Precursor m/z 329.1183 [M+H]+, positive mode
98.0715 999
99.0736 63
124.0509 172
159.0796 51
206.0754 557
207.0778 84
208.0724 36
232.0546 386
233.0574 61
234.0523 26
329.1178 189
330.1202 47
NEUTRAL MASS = 328.1106
FORMULA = C15H16N6OS
RDBE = 11
SMILES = CSc1cnn(-c2ccccc2)c1NC(=O)Nc1ccn(C)n1
INSTRUMENT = Bruker timsTOF Pro 2
COLLISION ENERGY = 20 eV
CCS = 174.1
